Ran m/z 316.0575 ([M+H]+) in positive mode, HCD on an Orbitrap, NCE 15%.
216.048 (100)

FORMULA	C15H13N3OS2
FRAGMENTS	216.048 C12H10NOS+
SMILES	Cc1cc(SCC(=O)Nc2nccs2)nc2ccccc12
